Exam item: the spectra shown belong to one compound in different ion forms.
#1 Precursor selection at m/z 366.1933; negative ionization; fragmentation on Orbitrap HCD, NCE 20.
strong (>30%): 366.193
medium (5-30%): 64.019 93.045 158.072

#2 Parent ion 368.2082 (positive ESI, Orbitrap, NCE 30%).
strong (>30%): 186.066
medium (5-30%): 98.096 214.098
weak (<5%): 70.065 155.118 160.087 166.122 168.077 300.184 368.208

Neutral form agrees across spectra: 367.2006 from 366.1933 as [M-H]-; 367.2009 from 368.2082 as [M+H]+.
{"formula": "C20H25N5O2", "fragments": "from the [M+H]+ precursor, 214.098 C12H12N3O+, 186.066 C10H8N3O+, 155.118 C8H15N2O+, 98.096 C6H12N+", "smiles": "c1cnccc1-n1ncc(C(=O)NC2CCN(C(=O)C3CC3)CC2C)c1C"}
